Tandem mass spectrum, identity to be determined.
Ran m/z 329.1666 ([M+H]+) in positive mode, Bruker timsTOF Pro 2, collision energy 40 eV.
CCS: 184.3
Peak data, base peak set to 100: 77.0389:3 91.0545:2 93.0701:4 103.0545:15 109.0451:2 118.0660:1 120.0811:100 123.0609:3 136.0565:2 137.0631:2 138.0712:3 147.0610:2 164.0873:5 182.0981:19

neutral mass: 328.1587
precursor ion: C19H22FN2O2+
fragments: 182.0981 C10H13FNO+, 120.0811 C8H10N+, 103.0545 C8H7+
diagnostic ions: 120.0811 = phenylalanine immonium; 91.0545 = benzyl/tropylium; 77.0389 = phenyl
formula: C19H21FN2O2
rdbe: 10
groups: amide, primary amine, benzene ring, morpholine, aryl fluoride
smiles: c1(C2CN(C(=O)C(N)Cc3ccccc3)CCO2)cccc(F)c1
